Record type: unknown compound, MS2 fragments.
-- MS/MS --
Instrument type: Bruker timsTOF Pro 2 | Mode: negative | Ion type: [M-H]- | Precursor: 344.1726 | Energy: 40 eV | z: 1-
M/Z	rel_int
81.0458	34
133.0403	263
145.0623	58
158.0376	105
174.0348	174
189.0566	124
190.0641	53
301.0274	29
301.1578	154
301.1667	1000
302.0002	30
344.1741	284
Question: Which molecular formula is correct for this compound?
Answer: C17H23N5O3
Question: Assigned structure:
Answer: Cc1cc(C(=O)NCCN2CCCCC2C)nc2nc(O)[nH]c(=O)c12
